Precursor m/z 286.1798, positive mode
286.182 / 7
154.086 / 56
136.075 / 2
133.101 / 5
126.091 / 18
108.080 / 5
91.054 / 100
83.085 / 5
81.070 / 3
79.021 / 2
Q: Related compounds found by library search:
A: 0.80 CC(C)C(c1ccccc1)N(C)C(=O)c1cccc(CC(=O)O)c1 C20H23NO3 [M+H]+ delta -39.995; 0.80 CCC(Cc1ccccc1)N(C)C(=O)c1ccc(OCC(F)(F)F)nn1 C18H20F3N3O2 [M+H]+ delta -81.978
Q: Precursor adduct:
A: [M+H-H2O]+
Q: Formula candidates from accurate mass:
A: C16H27F2NS (-0.5 ppm), C18H25NO3 (-1.2 ppm), C13H26ClN5O (+1.6 ppm), C11H22FN7O2 (+3.9 ppm); 9 CHNOPSFCl formulas within 5 ppm
Q: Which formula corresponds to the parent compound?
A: C18H25NO3
Q: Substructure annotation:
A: carboxylic acid; amide; benzene ring
Q: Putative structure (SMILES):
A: CC(CCc1ccccc1)NC(=O)C1CCCCC1C(=O)O
Q: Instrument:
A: Orbitrap ID-X
Q: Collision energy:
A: NCE 30%
